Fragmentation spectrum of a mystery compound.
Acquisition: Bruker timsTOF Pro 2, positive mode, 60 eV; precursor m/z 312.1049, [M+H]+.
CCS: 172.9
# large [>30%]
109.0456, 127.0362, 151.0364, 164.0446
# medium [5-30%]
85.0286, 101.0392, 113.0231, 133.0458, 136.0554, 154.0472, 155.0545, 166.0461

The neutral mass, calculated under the [M+H]+ assumption, is 312.1049 - 1.0073 = 311.0976 Da.
We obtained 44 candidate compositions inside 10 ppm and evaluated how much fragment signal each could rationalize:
C10H19ClFN5OS -2.1 ppm, 90%
C15H15F2NO4 +2.3 ppm, 100%
C11H14FN7OS +3.7 ppm, 95%
C13H12F3N5O -5.7 ppm, 95%
C16H16F3NS +6.6 ppm, 94%
Discriminating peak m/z 113.0231: C15H15F2NO4 explains as C5H5O3+; C13H12F3N5O has no candidate.
C15H15F2NO4 is favoured by the fragmentation data (+2.3 ppm; RDBE 8).
Annotated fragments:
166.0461 C9H6F2N+, loss of C6H10O4
164.0446 C10H6F2+, loss of C5H10NO4
155.0545 C8H7F2N+, loss of C7H9O4
151.0364 C9H5F2+, loss of C6H11NO4
127.0362 C7H5F2+, loss of C8H11NO4
Which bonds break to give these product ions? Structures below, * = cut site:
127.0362 *C(*)c1ccc(F)c(F)c1
Candidate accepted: O=C(O)C1CC1C(=O)N1CCOC(c2ccc(F)c(F)c2)C1, C15H15F2NO4.
Stereochemical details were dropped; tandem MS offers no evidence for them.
